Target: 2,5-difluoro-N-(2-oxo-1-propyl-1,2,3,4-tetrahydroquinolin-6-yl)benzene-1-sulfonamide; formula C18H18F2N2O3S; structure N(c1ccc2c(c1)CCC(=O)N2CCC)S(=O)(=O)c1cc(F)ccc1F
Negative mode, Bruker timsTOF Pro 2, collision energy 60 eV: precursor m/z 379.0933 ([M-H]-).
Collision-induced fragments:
93.0134	36
113.0200	100 = C6H3F2-
129.0159	6
159.0565	10 = C9H7N2O-
160.0643	70 = C9H8N2O-
197.0466	6
208.0567	6
243.0739	31
250.0542	6 = C12H12NO3S-
271.0689	6
272.0775	10
CCS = 187.3
